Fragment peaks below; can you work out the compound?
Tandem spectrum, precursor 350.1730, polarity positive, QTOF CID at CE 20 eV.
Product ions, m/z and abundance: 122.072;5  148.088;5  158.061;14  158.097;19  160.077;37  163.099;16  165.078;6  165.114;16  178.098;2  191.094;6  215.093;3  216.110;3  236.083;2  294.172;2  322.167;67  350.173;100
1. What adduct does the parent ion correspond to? [M+H]+
2. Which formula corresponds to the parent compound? C18H19N7O
3. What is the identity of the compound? 3-{4-[1-(4-methylphenyl)-1H-1,2,3-triazole-4-carbonyl]piperazin-1-yl}pyridazine
4. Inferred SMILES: n1ncccc1N1CCN(C(=O)c2cn(-c3ccc(C)cc3)nn2)CC1
